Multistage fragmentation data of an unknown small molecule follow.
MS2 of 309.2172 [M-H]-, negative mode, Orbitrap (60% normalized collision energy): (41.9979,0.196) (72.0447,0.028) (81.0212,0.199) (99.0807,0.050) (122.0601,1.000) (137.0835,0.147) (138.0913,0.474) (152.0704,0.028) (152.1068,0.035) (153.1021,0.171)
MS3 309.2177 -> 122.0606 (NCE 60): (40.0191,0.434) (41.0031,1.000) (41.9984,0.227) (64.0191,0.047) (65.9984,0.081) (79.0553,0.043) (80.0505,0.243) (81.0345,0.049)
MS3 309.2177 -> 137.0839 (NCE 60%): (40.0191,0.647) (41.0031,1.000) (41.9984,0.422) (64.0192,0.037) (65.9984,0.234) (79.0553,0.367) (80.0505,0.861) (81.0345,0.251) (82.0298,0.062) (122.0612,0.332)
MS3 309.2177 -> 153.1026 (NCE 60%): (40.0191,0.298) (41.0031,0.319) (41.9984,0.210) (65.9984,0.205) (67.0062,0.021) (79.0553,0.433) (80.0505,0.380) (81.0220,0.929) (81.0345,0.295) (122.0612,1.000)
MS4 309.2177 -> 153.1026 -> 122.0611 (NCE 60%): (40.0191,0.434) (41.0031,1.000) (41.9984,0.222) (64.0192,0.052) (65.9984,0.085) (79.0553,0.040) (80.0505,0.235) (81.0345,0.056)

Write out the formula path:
C17H29N2O3- -(C10H21NO2)-> C7H8NO-
C17H29N2O3- -(C9H18NO2)-> C8H11NO-
C17H29N2O3- -(C9H16O2)-> C8H13N2O- -(CH5N)-> C7H8NO-
1. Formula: C17H30N2O3
2. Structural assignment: CCCCCC(O)CCC(=O)NNC1=CC(=O)CC(C)(C)C1
3. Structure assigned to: N'-(5,5-dimethyl-3-oxocyclohex-1-en-1-yl)-4-hydroxynonanehydrazide
